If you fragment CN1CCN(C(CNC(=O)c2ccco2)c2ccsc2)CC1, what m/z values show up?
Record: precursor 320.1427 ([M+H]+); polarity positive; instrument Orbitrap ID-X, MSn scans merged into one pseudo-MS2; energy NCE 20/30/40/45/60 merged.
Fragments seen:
58.0650:119[C3H8N+] 95.0126:999[C5H3O2+] 101.1071:233[C5H13N2+] 110.9898:295 136.0392:64[C7H6NO2+] 220.0428:679[C11H10NO2S+] 292.1115:283[C14H18N3O2S+] 320.1428:202[C16H22N3O2S+]
